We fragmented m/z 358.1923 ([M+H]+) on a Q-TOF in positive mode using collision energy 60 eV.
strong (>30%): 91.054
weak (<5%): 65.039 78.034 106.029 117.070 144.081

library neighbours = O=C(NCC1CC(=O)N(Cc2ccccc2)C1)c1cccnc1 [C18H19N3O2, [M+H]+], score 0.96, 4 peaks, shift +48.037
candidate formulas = C15H25ClFN7 (+1.7 ppm), C23H23N3O (+2.6 ppm), C13H29F2N5S2 (+5.0 ppm); 43 CHNOPSFCl formulas within 10 ppm
formula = C23H23N3O
smiles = O=C(NC1CN(Cc2ccccc2)CC1c1ccccc1)c1cccnc1
